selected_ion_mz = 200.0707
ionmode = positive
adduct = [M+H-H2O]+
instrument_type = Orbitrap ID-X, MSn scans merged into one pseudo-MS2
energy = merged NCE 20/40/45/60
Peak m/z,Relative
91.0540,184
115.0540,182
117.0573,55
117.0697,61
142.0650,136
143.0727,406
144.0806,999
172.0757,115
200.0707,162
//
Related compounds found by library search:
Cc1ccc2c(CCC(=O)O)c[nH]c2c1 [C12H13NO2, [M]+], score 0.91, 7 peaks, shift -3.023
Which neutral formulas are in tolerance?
C12H11NO3 (+0.4 ppm), C7H14F3NOS (-3.8 ppm), C7H12ClN5O (+4.4 ppm), C9H12FNO4 (-4.8 ppm); 5 CHNOPSFCl formulas within 5 ppm
Provide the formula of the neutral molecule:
C12H11NO3
Fragmentation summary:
144.0806 C10H10N+, 143.0727 C10H9N+, 142.0650 C10H8N+
Elucidated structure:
c1c(C)cc(C)c2[nH]cc(C(=O)O)c(=O)c12
What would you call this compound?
6,8-Dimethyl-4-hydroxyquinoline-3-carboxylic acid
